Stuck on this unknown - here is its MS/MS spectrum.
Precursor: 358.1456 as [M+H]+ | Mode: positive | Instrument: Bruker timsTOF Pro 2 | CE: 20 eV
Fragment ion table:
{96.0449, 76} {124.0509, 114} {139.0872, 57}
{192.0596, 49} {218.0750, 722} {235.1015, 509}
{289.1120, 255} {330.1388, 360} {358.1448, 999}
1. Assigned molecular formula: C16H19N7OS
2. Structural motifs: amide, aniline nitrogen, piperazine, thiophene, pyrimidine
3. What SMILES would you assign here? Cc1cc2c(N3CCN(C(=O)Cc4cnnn4C)CC3)ncnc2s1
4. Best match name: 2-(1-methyl-1H-1,2,3-triazol-5-yl)-1-(4-{6-methylthieno[2,3-d]pyrimidin-4-yl}piperazin-1-yl)ethan-1-one
